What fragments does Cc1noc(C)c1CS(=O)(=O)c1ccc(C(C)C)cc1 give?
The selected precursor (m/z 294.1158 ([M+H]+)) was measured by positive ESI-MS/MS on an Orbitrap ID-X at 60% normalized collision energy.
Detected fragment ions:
peak_list <- data.frame(Mz = c(42.034, 43.018, 53.038, 55.018, 66.046, 68.049, 69.057, 70.041, 82.065, 83.036, 83.073, 91.054, 94.065, 96.044, 110.060, 117.070),
  intensity = c(7.8, 4.5, 4.3, 7.3, 4.5, 39.3, 7.4, 8.1, 100.0, 4.2, 6.7, 26.4, 6.6, 6.0, 14.5, 3.6),
  annotation = c(NA, NA, NA, NA, NA, "C4H6N+", "C4H7N+", NA, "C5H8N+", "C4H5NO+", "C5H9N+", "C7H7+", "C6H8N+", "C5H6NO+", "C6H8NO+", "C9H9+"))
